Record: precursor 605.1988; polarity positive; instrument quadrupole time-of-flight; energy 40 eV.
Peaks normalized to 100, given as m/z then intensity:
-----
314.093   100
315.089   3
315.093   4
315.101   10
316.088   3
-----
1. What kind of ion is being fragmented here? [2M+Na]+
2. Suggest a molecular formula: C14H17N3O2S
